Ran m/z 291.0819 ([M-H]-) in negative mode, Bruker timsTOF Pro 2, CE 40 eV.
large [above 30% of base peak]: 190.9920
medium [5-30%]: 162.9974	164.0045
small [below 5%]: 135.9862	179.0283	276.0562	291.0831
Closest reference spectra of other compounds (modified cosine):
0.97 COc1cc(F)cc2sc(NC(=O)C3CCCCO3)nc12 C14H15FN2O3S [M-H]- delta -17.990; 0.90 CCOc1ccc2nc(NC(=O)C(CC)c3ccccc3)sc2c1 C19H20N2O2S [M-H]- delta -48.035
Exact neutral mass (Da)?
292.0882
Which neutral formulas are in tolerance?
C9H19F2O6P (+1.5 ppm), C8H15F3N2O6 (+3.3 ppm), C14H16N2O3S (+3.5 ppm), C7H16F3N4O3P (-7.0 ppm); 49 CHNOPSFCl formulas within 10 ppm
Give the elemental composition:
C14H16N2O3S
Identify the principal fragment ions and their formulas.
276.0562 C13H12N2O3S-; 190.9920 C8H3N2O2S-; 179.0283 C8H7N2OS-; 164.0045 C7H4N2OS-; 162.9974 C7H3N2OS-
Groups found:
amide, methoxy, benzene ring, thiazole
Enter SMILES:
COc1cccc2sc(NC(=O)C3CCCCO3)nc12
